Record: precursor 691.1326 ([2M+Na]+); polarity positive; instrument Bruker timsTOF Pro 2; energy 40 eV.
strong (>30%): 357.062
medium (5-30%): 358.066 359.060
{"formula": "C16H15ClN2O4"}
